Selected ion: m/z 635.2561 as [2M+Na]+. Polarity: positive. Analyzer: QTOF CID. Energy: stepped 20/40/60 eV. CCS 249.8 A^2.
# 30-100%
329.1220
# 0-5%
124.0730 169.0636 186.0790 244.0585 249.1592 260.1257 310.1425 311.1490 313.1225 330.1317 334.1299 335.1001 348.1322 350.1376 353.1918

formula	C14H18N4O4
fragments	329.1220 C14H18N4NaO4+
smiles	CCCn1nnnc1COc1ccc(C(=O)OC)cc1OC
